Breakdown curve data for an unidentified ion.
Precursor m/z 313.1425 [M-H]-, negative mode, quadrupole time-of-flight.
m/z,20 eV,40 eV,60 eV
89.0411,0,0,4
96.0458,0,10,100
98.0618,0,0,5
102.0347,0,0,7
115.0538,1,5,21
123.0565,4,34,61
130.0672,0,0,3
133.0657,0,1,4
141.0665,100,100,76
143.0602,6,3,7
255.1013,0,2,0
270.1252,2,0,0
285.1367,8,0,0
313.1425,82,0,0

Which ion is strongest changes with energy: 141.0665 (C6H9N2O2-) at the low end, 96.0458 (C5H6NO-) at the high end.
1. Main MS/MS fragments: 141.0665 C6H9N2O2-; 123.0565 C6H7N2O-; 96.0458 C5H6NO-
2. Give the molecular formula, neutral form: C15H18N6O2
3. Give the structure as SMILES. CC(NC(=O)C1CCCC(=O)N1)c1ccc(-c2nn[nH]n2)cc1
4. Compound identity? 6-oxo-N-{1-[4-(2H-1,2,3,4-tetrazol-5-yl)phenyl]ethyl}piperidine-2-carboxamide
